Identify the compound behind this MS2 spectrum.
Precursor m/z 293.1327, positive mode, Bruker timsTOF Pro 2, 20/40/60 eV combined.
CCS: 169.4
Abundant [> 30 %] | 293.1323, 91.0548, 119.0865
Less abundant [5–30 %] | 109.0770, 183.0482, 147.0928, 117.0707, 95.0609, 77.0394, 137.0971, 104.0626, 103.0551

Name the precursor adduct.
[M+H]+
Exact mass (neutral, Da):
292.1245
Give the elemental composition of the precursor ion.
C15H21N2O2S+
Which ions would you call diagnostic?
91.0548 = benzyl/tropylium, 77.0394 = phenyl
Elemental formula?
C15H20N2O2S
Proper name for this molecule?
2-ethyl-4-methyl-1-[4-(propan-2-yl)benzenesulfonyl]-1H-imidazole
Compound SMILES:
CCc1nc(C)cn1S(=O)(=O)c1ccc(C(C)C)cc1
